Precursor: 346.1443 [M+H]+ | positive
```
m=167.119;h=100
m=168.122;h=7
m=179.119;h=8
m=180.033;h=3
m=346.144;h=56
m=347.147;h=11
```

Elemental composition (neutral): C17H20ClN5O. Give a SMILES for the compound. Cc1nc(NCC2CCCOC2c2nccn2C)c(Cl)cc1C#N. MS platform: Bruker timsTOF Pro 2. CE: 20 eV. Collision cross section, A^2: 180.8.
